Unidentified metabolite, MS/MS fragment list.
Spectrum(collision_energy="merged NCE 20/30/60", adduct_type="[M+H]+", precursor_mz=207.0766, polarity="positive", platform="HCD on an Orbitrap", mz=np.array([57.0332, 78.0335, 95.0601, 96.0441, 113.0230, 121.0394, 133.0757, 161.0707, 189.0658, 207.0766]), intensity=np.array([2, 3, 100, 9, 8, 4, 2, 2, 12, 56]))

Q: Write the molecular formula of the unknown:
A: C10H10N2O3
Q: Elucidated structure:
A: O=C(O)C1CC1C(=O)Nc1ccncc1
